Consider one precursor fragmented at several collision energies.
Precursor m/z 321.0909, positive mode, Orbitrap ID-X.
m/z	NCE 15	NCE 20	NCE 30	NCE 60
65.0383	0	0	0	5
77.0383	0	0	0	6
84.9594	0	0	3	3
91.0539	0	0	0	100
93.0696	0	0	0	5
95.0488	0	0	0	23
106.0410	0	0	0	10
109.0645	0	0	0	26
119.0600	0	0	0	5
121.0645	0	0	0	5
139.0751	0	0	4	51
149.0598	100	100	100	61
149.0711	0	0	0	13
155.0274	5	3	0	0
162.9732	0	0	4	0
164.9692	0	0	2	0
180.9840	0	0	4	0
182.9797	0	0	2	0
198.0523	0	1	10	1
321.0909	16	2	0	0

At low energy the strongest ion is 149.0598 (C9H9O2+), but at high energy 91.0539 (C7H7+) outgrows it.
Q: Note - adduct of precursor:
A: [M+H]+
Q: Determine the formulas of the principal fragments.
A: 149.0598 C9H9O2+; 109.0645 C7H9O+; 106.0410 C7H6O+; 91.0539 C7H7+
Q: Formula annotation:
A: C15H16N2O4S
Q: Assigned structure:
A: c1(C(=O)O)sc(CNC(=O)c2ccc(C)c(OC)c2)nc1C
